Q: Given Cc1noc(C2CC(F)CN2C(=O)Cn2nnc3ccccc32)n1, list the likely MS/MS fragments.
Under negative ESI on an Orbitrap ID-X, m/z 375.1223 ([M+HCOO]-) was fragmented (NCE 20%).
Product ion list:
Small peaks, 0-5%: 150.0658	245.0827
Mid-size peaks, 5-30%: 41.9979 [CNO-]	118.0401	158.0348	225.0768	329.1154 [C15H14FN6O2-]
Big peaks, 30-100%: 44.9975
